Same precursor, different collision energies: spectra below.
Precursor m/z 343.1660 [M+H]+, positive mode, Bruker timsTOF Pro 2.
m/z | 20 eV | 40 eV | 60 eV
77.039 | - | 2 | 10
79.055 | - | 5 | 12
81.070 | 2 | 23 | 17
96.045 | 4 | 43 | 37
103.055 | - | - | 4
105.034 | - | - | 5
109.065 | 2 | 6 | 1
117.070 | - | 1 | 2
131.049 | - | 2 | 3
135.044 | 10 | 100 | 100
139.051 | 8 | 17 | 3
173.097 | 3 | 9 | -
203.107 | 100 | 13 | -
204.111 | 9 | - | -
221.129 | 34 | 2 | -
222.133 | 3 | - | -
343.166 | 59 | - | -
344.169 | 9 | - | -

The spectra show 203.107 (C13H15O2+) as the strongest signal at low energy, with 135.044 (C8H7O2+) taking its place at high energy.
Formula: C19H22N2O4
Smiles: C1Oc2ccc(C3(C(=O)NCc4cc(C)no4)CCCCC3)cc2O1
Name: 1-(1,3-dioxaindan-5-yl)-N-[(3-methyl-1,2-oxazol-5-yl)methyl]cyclohexane-1-carboxamide
